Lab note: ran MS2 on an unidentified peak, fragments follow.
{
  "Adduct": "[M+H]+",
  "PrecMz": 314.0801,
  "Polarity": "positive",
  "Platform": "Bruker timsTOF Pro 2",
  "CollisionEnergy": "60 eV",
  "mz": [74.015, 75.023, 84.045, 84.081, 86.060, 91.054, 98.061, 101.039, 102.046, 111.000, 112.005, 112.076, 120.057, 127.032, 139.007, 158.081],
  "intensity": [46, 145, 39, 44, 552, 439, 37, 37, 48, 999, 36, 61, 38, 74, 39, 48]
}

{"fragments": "158.081 C7H12NO3+, 127.032 C7H8Cl+, 112.076 C6H10NO+, 111.000 C6H4Cl+, 102.046 C8H6+, 91.054 C7H7+, 86.060 C4H8NO+, 75.023 C6H3+", "formula": "C14H16ClNO5", "smiles": "CC(Oc1ccc(Cl)cc1)C(=O)N1CCOC(C(=O)O)C1", "name": "4-[2-(4-chlorophenoxy)propanoyl]morpholine-2-carboxylic acid"}
